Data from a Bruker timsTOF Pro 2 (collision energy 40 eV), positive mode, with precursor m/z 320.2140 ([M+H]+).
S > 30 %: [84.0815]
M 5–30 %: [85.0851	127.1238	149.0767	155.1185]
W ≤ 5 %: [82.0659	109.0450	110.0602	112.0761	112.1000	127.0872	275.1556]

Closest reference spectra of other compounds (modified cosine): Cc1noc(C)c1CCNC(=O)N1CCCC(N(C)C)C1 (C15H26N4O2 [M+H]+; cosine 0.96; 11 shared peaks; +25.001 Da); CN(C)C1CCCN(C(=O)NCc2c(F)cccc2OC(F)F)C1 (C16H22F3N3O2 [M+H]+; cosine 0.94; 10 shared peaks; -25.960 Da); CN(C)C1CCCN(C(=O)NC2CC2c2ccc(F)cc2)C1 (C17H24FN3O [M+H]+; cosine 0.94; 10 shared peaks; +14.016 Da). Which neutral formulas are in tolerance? C18H26FN3O (+2.3 ppm), C17H31ClFNO (-3.4 ppm), C10H25N9O3 (-4.1 ppm), C18H29N3S (-4.7 ppm), C15H30FN3OS (-8.3 ppm); 13 CHNOPSFCl formulas within 10 ppm. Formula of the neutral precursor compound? C18H26FN3O. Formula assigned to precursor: C18H27FN3O+. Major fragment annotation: 155.1185 C8H15N2O+, 127.1238 C7H15N2+, 84.0815 C5H10N+. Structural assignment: CN(C)C1CCCN(C(=O)NC2CC(c3cccc(F)c3)C2)C1.
